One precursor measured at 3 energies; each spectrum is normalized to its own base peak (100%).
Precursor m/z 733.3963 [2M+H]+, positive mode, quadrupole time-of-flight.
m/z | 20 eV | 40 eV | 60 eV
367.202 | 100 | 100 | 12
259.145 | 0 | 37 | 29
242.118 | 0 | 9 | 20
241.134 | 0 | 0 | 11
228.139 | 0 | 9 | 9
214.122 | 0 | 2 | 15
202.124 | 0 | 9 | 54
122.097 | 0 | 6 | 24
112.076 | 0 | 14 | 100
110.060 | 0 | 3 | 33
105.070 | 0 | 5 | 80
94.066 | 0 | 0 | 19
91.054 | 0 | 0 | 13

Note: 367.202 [C22H27N2O3+] is the top peak at low CE, replaced by 112.076 [C6H10NO+] once the energy is high.
FRAGMENTS: 367.202 C22H27N2O3+; 259.145 C15H19N2O2+; 242.118 C15H16NO2+; 241.134 C15H17N2O+; 214.122 C14H16NO+; 202.124 C13H16NO+; 122.097 C8H12N+; 112.076 C6H10NO+
FORMULA: C22H26N2O3
SMILES: O=C(NCc1cccc(COCc2ccccc2)c1)C1CC2OCCC2N1
